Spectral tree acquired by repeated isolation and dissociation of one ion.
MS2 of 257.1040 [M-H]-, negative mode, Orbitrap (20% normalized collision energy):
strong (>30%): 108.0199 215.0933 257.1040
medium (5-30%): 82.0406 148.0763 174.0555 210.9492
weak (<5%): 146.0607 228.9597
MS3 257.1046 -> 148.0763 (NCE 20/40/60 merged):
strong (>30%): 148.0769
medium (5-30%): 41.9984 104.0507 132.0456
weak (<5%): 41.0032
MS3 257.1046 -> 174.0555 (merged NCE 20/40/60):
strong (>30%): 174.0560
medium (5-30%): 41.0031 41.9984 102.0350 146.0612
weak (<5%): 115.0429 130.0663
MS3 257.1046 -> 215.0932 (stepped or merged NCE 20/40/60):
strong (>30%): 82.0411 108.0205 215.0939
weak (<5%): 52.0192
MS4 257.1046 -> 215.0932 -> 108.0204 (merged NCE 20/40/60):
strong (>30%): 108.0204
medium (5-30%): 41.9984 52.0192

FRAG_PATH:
C13H13N4O2- -(C4H3N3O)-> C9H10NO-
C13H13N4O2- -(C3H5N3)-> C10H8NO2-
C13H13N4O2- -(C2H2O)-> C11H11N4O- -(C7H9N)-> C4H2N3O-
1. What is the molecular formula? C13H14N4O2
2. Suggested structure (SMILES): CC(=O)NC(C(=O)Nc1ccn[nH]1)c1ccccc1
